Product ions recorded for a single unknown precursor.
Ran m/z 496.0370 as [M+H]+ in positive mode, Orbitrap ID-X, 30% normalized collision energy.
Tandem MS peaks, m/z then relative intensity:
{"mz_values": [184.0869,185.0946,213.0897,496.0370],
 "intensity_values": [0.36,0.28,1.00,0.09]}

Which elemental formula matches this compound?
C16H10F9N3O3S
Inferred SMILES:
Cc1nnc2n1-c1ccccc1C(OS(=O)(=O)C(F)(F)C(F)(F)C(F)(F)C(F)(F)F)=CC2
